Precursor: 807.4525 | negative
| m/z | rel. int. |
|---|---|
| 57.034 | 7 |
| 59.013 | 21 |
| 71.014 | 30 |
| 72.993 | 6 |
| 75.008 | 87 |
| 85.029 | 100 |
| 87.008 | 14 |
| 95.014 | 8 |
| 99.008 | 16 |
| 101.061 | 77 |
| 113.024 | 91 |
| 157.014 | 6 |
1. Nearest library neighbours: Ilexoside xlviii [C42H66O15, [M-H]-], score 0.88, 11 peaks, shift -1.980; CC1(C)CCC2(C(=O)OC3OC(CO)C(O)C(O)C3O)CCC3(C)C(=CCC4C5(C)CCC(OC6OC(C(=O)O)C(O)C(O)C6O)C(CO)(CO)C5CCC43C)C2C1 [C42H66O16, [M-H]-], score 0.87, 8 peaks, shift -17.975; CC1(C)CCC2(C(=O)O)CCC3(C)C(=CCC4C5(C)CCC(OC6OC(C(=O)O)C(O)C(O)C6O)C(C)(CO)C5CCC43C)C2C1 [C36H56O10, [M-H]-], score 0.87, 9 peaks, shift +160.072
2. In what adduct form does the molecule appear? [M-H]-
3. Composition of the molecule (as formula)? C43H68O14
4. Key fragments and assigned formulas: 113.024 C5H5O3-; 101.061 C5H9O2-; 85.029 C4H5O2-; 75.008 C2H3O3-; 71.014 C3H3O2-
5. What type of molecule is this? Terpene glycosides
6. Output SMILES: CCC(C)C(=O)OC1C(O)C2(COC(C)=O)C(O)CC3(C)C(=CCC4C5(C)CCC(OC6OC(C(=O)O)C(O)C(O)C6O)C(C)(CO)C5CCC43C)C2CC1(C)C
7. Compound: Gymnemic acid II
8. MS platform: Orbitrap ID-X
9. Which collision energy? NCE 45%
